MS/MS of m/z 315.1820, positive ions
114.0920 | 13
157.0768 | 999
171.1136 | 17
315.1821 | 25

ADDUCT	[M+H]+
NEUTRAL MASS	314.1743
FORMULA	C17H22N4O2
FRAGMENTS	157.0768 C10H9N2+
SMILES	COCC1(C(N)=O)CCCN1Cc1cnn(-c2ccccc2)c1
INSTRUMENT	Bruker timsTOF Pro 2
COLLISION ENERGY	20 eV
CCS	178.6
